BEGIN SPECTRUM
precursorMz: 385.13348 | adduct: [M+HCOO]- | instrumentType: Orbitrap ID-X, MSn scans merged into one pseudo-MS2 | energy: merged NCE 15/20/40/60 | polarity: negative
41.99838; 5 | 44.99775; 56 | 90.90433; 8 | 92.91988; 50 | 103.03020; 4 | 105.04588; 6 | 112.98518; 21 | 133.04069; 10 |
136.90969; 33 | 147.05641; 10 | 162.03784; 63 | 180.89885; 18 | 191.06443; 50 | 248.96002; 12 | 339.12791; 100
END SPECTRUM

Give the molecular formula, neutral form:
C18H20N4OS
Inferred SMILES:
Cc1ccc(C)c2sc(N(C)CC(=O)NCc3cccnc3)nc12
